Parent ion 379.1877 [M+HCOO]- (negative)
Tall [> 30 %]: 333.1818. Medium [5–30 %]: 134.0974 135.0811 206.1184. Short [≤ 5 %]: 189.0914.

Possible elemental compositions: C18H26N2O4 (+0.7 ppm), C11H23F5N6 (-2.8 ppm), C11H23FN8O3 (+5.3 ppm), C14H22N8O2 (+8.8 ppm); 27 CHNOPSFCl formulas within 10 ppm
Which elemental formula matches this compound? C18H26N2O4
Main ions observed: 333.1818 C18H25N2O4-, 206.1184 C12H16NO2-, 134.0974 C9H12N-
Canonical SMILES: CC(Oc1cccc(C(C)C)c1)C(=O)N1CCC(O)(C(N)=O)CC1
Instrument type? Bruker timsTOF Pro 2
Which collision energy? 20/40/60 eV combined
Collision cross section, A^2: 204.7
